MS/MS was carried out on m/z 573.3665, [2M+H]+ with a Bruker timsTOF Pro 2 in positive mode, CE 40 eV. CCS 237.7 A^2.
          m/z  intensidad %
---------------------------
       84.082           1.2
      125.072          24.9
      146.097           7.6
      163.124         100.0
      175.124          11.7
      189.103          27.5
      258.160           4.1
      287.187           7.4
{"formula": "C16H22N4O", "fragments": "189.103 C11H13N2O+; 163.124 C10H15N2+; 125.072 C6H9N2O+", "rdbe": "8", "smiles": "CN1CCN(C(=O)NC2C3CNCC32)Cc2ccccc21"}
